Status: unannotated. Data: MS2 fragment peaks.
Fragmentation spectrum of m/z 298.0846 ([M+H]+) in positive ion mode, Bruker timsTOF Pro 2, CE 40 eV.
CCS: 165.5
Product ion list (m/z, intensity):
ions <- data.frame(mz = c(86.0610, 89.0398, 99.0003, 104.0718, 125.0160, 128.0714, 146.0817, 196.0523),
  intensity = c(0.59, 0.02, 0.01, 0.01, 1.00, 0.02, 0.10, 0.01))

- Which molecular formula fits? C14H16ClNO4
- Unsaturation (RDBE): 7
- Structure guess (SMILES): O=C(O)CC1COCCN1C(=O)Cc1ccc(Cl)cc1
